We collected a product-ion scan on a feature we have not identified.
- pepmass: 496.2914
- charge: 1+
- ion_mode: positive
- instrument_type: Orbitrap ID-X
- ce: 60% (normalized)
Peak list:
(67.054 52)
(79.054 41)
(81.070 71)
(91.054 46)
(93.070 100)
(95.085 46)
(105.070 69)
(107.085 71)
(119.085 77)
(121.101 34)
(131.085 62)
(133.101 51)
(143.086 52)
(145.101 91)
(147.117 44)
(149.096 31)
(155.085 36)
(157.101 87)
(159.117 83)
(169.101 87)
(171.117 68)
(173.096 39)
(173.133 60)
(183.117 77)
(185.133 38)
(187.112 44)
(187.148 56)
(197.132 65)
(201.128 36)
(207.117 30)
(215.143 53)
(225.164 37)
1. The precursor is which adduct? [M+NH4]+
2. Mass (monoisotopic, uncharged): 478.2567
3. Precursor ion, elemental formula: C26H42NO8+
4. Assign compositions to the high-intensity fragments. 183.117 C14H15+, 169.101 C13H13+, 159.117 C12H15+, 157.101 C12H13+, 145.101 C11H13+, 119.085 C9H11+, 93.070 C7H9+, 81.070 C6H9+
5. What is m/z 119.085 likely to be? C9H11+
6. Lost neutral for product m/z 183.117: C12H27NO8
7. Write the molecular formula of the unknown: C26H38O8
8. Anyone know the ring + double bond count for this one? 8
9. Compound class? Naphthopyrans
10. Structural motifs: ester, lactone, epoxide
11. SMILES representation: CC(=O)OC1C(OC(=O)C(C)C)C2(C)OC3(CCC2(C)C2CCCC4(CO4)C12C)COC(=O)C3
